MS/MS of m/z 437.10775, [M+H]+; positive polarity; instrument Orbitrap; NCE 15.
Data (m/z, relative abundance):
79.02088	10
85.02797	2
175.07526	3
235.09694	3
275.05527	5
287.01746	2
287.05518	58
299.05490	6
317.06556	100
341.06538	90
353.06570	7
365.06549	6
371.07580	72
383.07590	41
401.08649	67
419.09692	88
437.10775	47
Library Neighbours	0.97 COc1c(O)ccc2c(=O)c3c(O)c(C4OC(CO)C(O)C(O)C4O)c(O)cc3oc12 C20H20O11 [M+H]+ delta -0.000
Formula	C20H20O11
Fragments	419.09692 C20H19O10+, 401.08649 C20H17O9+, 383.07590 C20H15O8+, 371.07580 C19H15O8+, 353.06570 C19H13O7+, 341.06538 C18H13O7+, 317.06556 C16H13O7+, 287.05518 C15H11O6+
Neutral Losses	H2O (water) to 419.09692; H4O2 (two waters) to 401.08649
Np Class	Shikimates and Phenylpropanoids > Xanthones
Smiles	COc1cc2c(=O)c3c(O)c(C4OC(CO)C(O)C(O)C4O)c(O)cc3oc2cc1O
Name	7-O-Methylmangiferin
